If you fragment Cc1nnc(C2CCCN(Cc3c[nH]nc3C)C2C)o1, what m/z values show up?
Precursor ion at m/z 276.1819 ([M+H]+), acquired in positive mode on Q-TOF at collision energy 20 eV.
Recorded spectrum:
95.0606 | 17 = C5H7N2+
139.0871 | 7 = C7H11N2O+
182.1293 | 100 = C9H16N3O+
276.1817 | 5 = C14H22N5O+
